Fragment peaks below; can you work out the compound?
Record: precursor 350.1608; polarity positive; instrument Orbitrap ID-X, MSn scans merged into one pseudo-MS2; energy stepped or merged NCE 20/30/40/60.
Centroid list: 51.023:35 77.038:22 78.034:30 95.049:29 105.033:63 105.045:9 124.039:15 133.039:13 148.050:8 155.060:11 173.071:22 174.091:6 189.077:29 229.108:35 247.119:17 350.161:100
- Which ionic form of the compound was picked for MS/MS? [M+H]+
- what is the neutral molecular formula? C19H19N5O2
- Any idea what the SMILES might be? Cc1noc(-c2cccnc2N2CCC(NC(=O)c3ccccc3)C2)n1
